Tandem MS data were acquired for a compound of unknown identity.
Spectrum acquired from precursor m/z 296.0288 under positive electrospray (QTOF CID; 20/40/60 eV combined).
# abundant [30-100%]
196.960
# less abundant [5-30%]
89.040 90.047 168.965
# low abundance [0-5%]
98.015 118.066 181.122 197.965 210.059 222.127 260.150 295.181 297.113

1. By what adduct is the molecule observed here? [M+H-NH3]+
2. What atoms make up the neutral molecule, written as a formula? C13H17BrN2O2
3. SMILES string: Cc1c(Br)cccc1C(=O)NCC(C)(C)C(N)=O
